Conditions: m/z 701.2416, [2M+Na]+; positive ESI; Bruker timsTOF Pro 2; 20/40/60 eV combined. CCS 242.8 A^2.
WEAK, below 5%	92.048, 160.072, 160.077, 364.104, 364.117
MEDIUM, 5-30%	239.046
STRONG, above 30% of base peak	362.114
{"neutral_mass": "339.1253", "formula": "C15H21N3O4S", "fragments": "362.114 C15H21N3NaO4S+; 239.046 C8H12N2NaO3S+", "smiles": "Cc1noc(C)c1C(C)NS(=O)(=O)N1CCCC1c1ccco1"}
